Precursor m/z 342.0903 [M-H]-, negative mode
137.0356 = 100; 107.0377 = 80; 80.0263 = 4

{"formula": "C17H14FN3O4", "fragments": "137.0356 C6H5N2O2-; 107.0377 C6H5NO-", "rdbe": "12", "smiles": "O=C(Nc1cccc([N+](=O)[O-])c1)C(=O)NC1CCc2ccc(F)cc21", "name": "N-(6-fluoro-2,3-dihydro-1H-inden-1-yl)-N'-(3-nitrophenyl)ethanediamide", "instrument": "Bruker timsTOF Pro 2", "collision_energy": "60 eV", "ccs": "185.1"}
